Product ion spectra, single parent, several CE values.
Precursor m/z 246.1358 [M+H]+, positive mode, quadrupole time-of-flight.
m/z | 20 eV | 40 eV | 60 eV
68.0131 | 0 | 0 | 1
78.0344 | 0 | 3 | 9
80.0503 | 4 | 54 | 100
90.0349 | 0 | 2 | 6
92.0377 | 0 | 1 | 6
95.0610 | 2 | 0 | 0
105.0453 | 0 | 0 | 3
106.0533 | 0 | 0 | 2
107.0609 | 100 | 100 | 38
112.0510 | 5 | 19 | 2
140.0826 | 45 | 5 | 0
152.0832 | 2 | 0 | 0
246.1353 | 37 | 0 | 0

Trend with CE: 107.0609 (C6H7N2+) dominant early, 80.0503 (C5H6N+) dominant late.
fragments	140.0826 C6H10N3O+; 112.0510 C4H6N3O+; 107.0609 C6H7N2+; 80.0503 C5H6N+
formula	C12H15N5O
smiles	CCOc1cc(NCc2cccnc2N)ncn1
